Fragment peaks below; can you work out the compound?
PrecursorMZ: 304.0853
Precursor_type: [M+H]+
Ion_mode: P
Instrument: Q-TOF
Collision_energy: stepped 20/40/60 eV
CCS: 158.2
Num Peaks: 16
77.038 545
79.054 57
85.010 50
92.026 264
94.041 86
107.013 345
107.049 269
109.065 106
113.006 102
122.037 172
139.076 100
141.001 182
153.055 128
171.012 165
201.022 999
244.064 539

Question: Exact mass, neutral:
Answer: 303.0777
Question: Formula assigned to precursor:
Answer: C12H18NO6S+
Question: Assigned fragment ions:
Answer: 244.064 C10H14NO4S+; 201.022 C8H9O4S+; 171.012 C7H7O3S+; 141.001 C6H5O2S+; 122.037 C7H6O2+; 107.049 C7H7O+; 92.026 C6H4O+; 77.038 C6H5+
Question: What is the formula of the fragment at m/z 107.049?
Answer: C7H7O+
Question: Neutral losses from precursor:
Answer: C2H4O2 (acetic acid) to 244.064
Question: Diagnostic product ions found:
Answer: 77.038 = phenyl
Question: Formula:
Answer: C12H17NO6S
Question: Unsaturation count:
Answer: 5
Question: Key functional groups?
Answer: carboxylic acid; methoxy; sulfonamide; benzene ring
Question: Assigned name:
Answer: 3-(N-methyl-2,6-dimethoxybenzenesulfonamido)propanoic acid
Question: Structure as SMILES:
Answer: c1(S(=O)(=O)N(C)CCC(=O)O)c(OC)cccc1OC
